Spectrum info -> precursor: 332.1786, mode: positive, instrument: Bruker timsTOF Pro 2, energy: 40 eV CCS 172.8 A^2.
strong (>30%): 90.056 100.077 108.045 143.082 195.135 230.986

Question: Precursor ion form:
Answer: [M+H-CH3OH]+
Question: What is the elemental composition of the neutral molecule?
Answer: C16H27F2N3O4
Question: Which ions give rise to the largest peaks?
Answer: 108.045 C6H6NO+; 100.077 C5H10NO+; 90.056 C3H8NO2+
Question: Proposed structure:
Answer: CC1CN(C(=O)NCC2(OC)CCC(C(F)F)CC2)CC(C(N)=O)O1
